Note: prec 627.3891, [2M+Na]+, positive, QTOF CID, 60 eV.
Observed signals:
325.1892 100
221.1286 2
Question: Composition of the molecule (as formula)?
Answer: C18H26N2O2
Question: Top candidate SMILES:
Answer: c1cccc(C2CC(CNC(=O)C3CC(OC)CN3C)C2)c1
